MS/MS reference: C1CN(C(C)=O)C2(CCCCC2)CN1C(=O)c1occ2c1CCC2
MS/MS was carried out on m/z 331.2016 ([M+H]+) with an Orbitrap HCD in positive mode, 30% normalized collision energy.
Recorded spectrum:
**TALL [above 30% of base peak]** 85.0760 [C4H9N2+]; 86.0600 [C4H8NO+]; 87.0552; 135.0441 [C8H7O2+]; 138.1277 [C9H16N+]; 177.1024 [C10H13N2O+]; 178.0864 [C10H12NO2+]; 179.1544 [C11H19N2+]; 195.1129 [C10H15N2O2+]; 246.1490 [C15H20NO2+]
**MEDIUM [5-30%]** 95.0855 [C7H11+]; 237.1236 [C12H17N2O3+]
